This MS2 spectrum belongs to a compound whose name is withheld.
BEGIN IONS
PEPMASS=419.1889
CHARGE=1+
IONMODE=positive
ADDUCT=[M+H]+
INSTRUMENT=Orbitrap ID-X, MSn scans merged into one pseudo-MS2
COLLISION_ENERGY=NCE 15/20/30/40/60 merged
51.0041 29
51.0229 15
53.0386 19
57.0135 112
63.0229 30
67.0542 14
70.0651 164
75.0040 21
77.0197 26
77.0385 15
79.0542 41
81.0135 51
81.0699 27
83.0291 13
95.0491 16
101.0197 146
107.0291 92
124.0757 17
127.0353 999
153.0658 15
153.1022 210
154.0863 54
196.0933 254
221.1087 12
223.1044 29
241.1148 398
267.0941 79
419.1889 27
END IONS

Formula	C21H24F2N4O3
Rdbe	11
Groups	lactam, urea, benzene ring, aryl fluoride
Smiles	O=C(NCc1noc2c1CCCC2)NC1CCCN(Cc2ccc(F)cc2F)C1=O
